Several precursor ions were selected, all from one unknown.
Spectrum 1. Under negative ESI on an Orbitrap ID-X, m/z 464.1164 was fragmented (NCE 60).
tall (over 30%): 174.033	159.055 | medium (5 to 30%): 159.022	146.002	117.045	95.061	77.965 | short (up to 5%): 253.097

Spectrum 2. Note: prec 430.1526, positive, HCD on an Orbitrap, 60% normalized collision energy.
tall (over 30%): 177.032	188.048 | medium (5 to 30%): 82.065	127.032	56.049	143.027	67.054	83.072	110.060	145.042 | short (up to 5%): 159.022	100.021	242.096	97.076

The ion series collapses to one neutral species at 429.1470 from 464.1164 as [M+Cl]-, 429.1453 from 430.1526 as [M+H]+.
- Determine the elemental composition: C20H23N5O4S
- Assign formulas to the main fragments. from the [M+Cl]- precursor, 95.061 C5H7N2-, 77.965 NO2S-
- Translate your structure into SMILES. CCn1cnc(S(=O)(=O)N2CCC(C(=O)Nc3cccc(-c4ccno4)c3)CC2)c1
- Compound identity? 1-[(1-ETHYL-1H-IMIDAZOL-4-YL)SULFONYL]-N-[3-(1,2-OXAZOL-5-YL)PHENYL]PIPERIDINE-4-CARBOXAMIDE
